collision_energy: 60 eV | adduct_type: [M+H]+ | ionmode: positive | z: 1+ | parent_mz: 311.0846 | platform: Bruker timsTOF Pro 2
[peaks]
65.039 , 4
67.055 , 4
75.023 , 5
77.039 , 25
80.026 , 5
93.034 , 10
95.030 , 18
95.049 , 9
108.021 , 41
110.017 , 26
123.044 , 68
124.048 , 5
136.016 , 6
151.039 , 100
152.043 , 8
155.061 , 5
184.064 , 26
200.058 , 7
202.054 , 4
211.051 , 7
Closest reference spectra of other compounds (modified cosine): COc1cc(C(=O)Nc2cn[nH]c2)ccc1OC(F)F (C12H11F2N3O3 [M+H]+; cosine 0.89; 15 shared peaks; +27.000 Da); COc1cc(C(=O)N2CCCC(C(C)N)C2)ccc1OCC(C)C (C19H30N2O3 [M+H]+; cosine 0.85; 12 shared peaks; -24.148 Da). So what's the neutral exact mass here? 310.0765. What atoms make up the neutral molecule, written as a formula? C14H12F2N2O4. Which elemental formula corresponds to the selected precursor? C14H13F2N2O4+. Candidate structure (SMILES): COc1cc(C(=O)Nc2cnccc2O)ccc1OC(F)F.
